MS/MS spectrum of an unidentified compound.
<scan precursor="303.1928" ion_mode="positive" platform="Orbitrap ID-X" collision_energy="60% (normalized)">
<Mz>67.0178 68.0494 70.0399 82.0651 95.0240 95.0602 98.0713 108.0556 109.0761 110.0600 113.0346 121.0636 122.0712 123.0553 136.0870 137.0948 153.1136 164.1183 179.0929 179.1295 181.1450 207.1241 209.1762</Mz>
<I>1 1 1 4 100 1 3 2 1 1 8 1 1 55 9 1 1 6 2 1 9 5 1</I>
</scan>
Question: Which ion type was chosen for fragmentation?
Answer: [M+H]+
Question: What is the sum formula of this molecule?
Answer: C15H22N6O
Question: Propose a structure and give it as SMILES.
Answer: CCn1cnnc1C1CCN(C(=O)c2ccnn2CC)CC1
Question: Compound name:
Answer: 1-(1-ETHYL-1H-PYRAZOLE-5-CARBONYL)-4-(4-ETHYL-4H-1,2,4-TRIAZOL-3-YL)PIPERIDINE
